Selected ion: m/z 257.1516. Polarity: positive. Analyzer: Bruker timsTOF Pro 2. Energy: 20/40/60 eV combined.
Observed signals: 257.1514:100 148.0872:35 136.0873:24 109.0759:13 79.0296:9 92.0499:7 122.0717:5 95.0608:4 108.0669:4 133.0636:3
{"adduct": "[M+H]+", "formula": "C13H16N6", "groups": "aniline nitrogen, piperazine, pyrimidine", "smiles": "Cc1cc(N2CCN(c3cnccn3)CC2)ncn1", "name": "4-methyl-6-[4-(pyrazin-2-yl)piperazin-1-yl]pyrimidine"}
